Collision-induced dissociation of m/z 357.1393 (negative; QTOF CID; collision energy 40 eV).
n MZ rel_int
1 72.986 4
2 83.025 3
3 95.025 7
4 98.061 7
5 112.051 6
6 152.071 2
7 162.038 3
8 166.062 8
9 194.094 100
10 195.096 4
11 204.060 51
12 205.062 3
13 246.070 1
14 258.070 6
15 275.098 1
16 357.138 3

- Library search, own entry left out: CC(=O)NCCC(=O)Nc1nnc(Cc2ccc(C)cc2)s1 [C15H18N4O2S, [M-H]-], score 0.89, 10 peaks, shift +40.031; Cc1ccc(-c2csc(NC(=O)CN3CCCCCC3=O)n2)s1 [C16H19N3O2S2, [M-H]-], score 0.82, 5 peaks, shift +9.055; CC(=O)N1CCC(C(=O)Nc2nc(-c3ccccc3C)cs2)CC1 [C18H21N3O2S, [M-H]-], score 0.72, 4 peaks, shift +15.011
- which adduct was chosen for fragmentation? [M-H]-
- Neutral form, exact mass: 358.1463
- Formula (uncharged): C18H22N4O2S
- Determine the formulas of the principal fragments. 204.060 C10H10N3S-, 98.061 C5H8NO-, 95.025 C4H3N2O-
- SMILES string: Cc1ccc(Cc2nnc(NC(=O)CCNC(=O)C3CCC3)s2)cc1
